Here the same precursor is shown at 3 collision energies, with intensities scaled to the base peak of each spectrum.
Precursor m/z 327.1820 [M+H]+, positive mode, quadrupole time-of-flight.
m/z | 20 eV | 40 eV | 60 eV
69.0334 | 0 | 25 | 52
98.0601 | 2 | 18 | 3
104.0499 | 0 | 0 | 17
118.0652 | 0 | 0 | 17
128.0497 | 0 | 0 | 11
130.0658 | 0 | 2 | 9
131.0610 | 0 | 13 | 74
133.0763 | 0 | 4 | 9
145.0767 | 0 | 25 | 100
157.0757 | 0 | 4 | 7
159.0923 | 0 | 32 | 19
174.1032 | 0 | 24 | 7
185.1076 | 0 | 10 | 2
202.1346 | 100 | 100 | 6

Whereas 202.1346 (C12H16N3+) is the most intense fragment under gentle conditions, 145.0767 (C9H9N2+) prevails under harsh ones.
fragments: 202.1346 C12H16N3+, 185.1076 C12H13N2+, 174.1032 C10H12N3+, 159.0923 C10H11N2+, 145.0767 C9H9N2+, 131.0610 C8H7N2+, 128.0497 C9H6N+, 118.0652 C8H8N+
formula: C18H22N4O2
smiles: c1ccc(N2CCCN(C(=O)CNC(=O)C3CC3)CC2)c(C#N)c1
